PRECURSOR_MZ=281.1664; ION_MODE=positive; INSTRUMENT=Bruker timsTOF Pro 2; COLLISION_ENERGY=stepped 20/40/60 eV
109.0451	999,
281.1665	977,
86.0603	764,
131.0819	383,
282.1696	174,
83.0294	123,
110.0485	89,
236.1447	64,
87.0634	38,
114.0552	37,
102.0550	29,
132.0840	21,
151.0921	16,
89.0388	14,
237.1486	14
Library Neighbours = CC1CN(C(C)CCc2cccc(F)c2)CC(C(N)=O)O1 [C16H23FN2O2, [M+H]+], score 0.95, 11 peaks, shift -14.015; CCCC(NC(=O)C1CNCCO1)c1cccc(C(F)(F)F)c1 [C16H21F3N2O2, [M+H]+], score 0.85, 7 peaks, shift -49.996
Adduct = [M+H]+
Formula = C15H21FN2O2
Precursor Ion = C15H22FN2O2+
Fragments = 131.0819 C5H11N2O2+, 109.0451 C7H6F+, 86.0603 C4H8NO+
Diagnostic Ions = 109.0451 = fluorobenzyl
Smiles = CC(CCc1cccc(F)c1)N1CCOC(C(N)=O)C1
